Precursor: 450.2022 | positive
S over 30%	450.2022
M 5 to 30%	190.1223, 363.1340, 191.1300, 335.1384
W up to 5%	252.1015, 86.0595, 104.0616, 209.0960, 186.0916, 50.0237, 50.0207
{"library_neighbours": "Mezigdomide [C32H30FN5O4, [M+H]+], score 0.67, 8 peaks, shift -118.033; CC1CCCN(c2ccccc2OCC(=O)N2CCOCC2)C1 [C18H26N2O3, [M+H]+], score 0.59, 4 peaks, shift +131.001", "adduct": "[M+H]+", "candidate_formulas": "C17H28F5N3O5 (0.0 ppm), C25H27N3O5 (-0.3 ppm), C15H25F2N9O5 (+0.6 ppm), C19H33Cl2N5O3 (-2.5 ppm), C10H25F6N9O4 (+3.5 ppm); 83 CHNOPSFCl formulas within 5 ppm", "formula": "C25H27N3O5", "name": "Iberdomide", "smiles": "O=C1CCC(N2Cc3c(OCc4ccc(CN5CCOCC5)cc4)cccc3C2=O)C(=O)N1", "instrument": "Orbitrap ID-X", "collision_energy": "NCE 20%"}
